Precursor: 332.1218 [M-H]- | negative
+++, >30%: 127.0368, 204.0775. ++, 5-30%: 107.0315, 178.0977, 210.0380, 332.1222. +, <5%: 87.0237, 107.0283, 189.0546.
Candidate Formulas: C17H17F2N3O2 (+0.6 ppm), C19H21ClFNO (-1.5 ppm), C12H18ClF2N7 (+3.1 ppm), C9H24FN5O3S2 (-4.2 ppm), C11H19F4N3O4 (-6.3 ppm); 54 CHNOPSFCl formulas within 10 ppm
Formula: C17H17F2N3O2
Smiles: CN(Cc1ccncc1)C(=O)CNC(=O)Cc1ccc(F)c(F)c1
Instrument: Bruker timsTOF Pro 2
Collision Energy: 20/40/60 eV combined
Ccs: 174.9
